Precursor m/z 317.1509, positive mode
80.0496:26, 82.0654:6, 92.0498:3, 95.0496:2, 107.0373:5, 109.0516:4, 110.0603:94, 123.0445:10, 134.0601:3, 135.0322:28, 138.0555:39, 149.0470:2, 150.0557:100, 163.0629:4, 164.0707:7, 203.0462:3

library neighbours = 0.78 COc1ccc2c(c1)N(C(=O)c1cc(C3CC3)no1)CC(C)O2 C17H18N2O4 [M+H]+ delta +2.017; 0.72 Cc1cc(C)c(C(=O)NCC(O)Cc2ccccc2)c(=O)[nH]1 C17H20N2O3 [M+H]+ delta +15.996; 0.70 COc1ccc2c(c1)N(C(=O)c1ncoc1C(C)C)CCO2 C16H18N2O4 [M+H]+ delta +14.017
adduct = [M+H]+
neutral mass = 316.1423
candidate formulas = C14H21FN2O5 (+0.5 ppm), C15H25O5P (-1.1 ppm), C17H20N2O4 (+4.2 ppm), C17H20F4O (-4.4 ppm), C12H20F4N2O3 (+8.3 ppm); 45 CHNOPSFCl formulas within 10 ppm
formula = C17H20N2O4
fragments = 164.0707 C9H10NO2+, 150.0557 C8H8NO2+, 138.0555 C7H8NO2+, 135.0322 C7H5NO2+, 123.0445 C7H7O2+, 110.0603 C6H8NO+, 82.0654 C5H8N+, 80.0496 C5H6N+
smiles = CCCc1nc(C(=O)N2CC(C)Oc3ccc(OC)cc32)co1
name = 6-methoxy-2-methyl-4-(2-propyl-1,3-oxazole-4-carbonyl)-3,4-dihydro-2H-1,4-benzoxazine
instrument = Bruker timsTOF Pro 2
collision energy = 60 eV
